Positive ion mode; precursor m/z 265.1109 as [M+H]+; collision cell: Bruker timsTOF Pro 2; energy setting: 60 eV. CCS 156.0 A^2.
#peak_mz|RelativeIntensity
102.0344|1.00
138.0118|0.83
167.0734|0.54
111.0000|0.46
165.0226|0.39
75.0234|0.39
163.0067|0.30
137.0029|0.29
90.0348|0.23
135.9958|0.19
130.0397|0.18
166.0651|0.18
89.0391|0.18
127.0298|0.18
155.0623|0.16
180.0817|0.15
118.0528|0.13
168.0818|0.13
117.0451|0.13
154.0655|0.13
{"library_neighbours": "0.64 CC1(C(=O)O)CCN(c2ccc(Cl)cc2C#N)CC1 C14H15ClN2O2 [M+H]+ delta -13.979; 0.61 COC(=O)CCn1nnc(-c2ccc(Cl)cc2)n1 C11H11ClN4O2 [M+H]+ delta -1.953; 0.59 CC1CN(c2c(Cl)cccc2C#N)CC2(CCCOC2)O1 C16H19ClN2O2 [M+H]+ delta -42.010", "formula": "C14H17ClN2O", "groups": "alcohol, aniline nitrogen, nitrile, benzene ring, piperidine, aryl chloride", "name": "3-chloro-2-[3-(2-hydroxyethyl)piperidin-1-yl]benzonitrile", "smiles": "N#Cc1cccc(Cl)c1N1CCCC(CCO)C1"}
